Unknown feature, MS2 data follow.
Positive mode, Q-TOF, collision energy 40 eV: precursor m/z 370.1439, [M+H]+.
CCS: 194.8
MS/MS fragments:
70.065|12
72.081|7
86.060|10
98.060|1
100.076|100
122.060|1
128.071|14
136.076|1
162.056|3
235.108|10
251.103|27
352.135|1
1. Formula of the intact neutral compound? C16H23N3O5S
2. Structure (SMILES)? Oc1ccc(S(=O)(=O)N2CCCC2)cc1NC(=O)C1CN(C)CCO1
3. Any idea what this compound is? N-[2-hydroxy-5-(pyrrolidine-1-sulfonyl)phenyl]-4-methylmorpholine-2-carboxamide
